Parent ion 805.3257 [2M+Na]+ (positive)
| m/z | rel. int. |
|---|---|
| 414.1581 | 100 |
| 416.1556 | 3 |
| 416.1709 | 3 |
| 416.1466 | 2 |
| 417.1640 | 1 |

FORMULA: C18H25N5O3S
INSTRUMENT: Bruker timsTOF Pro 2
COLLISION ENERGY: 40 eV
CCS: 277.9
